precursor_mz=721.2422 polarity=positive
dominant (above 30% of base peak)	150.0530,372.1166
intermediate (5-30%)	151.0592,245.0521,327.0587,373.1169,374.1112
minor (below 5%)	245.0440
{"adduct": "[2M+Na]+", "neutral_mass": "349.1260", "formula": "C17H20FN3O2S", "groups": "amide; benzene ring; thiazole; aryl fluoride", "smiles": "CCNC(=O)CCC(=O)Nc1nc(C)c(Cc2ccc(F)cc2)s1", "instrument": "Bruker timsTOF Pro 2", "collision_energy": "60 eV", "ccs": "247.4"}
